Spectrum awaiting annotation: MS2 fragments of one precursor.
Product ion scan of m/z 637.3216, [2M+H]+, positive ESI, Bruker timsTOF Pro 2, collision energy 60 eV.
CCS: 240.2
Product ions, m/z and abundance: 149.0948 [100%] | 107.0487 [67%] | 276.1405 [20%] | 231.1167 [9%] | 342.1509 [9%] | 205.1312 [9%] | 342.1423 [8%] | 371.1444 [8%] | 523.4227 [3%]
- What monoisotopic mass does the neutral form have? 318.1580
- Composition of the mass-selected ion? C34H45N4O8+
- What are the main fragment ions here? 149.0948 C10H13O+, 107.0487 C7H7O+
- Annotation, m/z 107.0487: C7H7O+
- Are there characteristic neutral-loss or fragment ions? 107.0487 = hydroxybenzyl
- Composition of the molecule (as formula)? C17H22N2O4
- Double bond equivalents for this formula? 8
- Which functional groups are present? amide; imide; benzene ring
- Report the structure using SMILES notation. C(NC(=O)CCN1C(=O)CCC1=O)c1ccc(OCCC)cc1
- Compound: 3-(2,5-dioxopyrrolidin-1-yl)-N-[(4-propoxyphenyl)methyl]propanamide
